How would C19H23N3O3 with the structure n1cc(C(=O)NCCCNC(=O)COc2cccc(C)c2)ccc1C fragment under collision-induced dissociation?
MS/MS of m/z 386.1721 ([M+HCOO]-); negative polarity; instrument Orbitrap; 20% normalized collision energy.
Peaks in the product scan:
Big peaks (30-100%): 282.1605 [C17H20N3O-], 340.1658 [C19H22N3O3-] | Mid-size peaks (5-30%): 44.9977, 136.0398 | Small peaks (0-5%): 150.0554 [C8H8NO2-]
